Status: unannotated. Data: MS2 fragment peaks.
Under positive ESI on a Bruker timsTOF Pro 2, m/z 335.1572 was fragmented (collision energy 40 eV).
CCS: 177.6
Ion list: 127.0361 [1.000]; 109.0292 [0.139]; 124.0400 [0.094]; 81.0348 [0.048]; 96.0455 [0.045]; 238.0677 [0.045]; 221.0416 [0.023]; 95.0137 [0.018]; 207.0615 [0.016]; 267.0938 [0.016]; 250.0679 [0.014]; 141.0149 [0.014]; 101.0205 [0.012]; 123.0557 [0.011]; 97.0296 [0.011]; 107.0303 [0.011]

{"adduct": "[M+H]+", "formula": "C18H20F2N2O2", "smiles": "NCc1cc(C(=O)N(Cc2cc(F)ccc2F)C2CCCC2)co1"}
